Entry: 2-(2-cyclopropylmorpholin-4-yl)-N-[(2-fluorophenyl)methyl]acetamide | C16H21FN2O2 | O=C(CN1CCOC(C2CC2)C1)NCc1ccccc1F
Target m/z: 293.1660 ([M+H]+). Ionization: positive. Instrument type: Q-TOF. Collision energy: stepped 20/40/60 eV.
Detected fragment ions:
# over 30%
293.167, 209.109, 140.108, 109.045
# 5 to 30%
138.072, 83.029, 72.044
# up to 5%
94.065
CCS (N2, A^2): 172.9
